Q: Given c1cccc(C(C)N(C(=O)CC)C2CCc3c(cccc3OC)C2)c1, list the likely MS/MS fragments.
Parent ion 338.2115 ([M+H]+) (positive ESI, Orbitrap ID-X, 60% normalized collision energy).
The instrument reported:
strong (>30%): 105.070 161.096
medium (5-30%): 91.054 74.060 146.072 119.049 79.054
weak (<5%): 103.054
